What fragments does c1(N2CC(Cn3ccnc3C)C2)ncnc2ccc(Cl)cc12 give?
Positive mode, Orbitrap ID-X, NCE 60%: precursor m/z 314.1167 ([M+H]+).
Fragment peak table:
<pre>
232.064 [9] <C12H11ClN3+>
204.032 [12] <C10H7ClN3+>
192.032 [100] <C9H7ClN3+>
180.032 [19] <C8H7ClN3+>
165.021 [22] <C8H6ClN2+>
163.006 [38] <C8H4ClN2+>
157.063 [26] <C9H7N3+>
135.091 [49] <C8H11N2+>
123.091 [81] <C7H11N2+>
121.076 [18] <C7H9N2+>
95.060 [69] <C5H7N2+>
95.049 [19]
94.065 [94] <C6H8N+>
82.065 [35]
80.049 [12] <C5H6N+>
70.065 [19] <C4H8N+>
68.049 [10] <C4H6N+>
67.054 [64]
42.034 [9] <C2H4N+>
</pre>
